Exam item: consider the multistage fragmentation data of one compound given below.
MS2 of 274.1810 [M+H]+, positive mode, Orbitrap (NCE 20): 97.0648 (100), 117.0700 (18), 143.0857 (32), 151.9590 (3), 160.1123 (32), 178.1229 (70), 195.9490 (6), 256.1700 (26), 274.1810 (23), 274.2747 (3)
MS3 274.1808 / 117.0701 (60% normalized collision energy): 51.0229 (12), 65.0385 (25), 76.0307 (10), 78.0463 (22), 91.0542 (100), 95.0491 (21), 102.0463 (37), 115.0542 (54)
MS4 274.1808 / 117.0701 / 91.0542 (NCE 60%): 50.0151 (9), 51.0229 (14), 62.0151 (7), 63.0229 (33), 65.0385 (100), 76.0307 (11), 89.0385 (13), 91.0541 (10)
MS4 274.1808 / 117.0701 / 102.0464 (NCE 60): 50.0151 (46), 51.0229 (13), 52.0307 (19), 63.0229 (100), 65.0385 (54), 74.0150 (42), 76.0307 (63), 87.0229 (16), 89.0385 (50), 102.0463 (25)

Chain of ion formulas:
C17H24NO2+, minus C8H15NO2 gives C9H9+, minus C2H2 gives C7H7+
C17H24NO2+, minus C8H15NO2 gives C9H9+, minus CH3 gives C8H6+
Q: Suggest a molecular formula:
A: C17H23NO2
Q: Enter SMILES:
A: CC1(C)CC1C(=O)NCC1CCC(c2ccccc2)O1
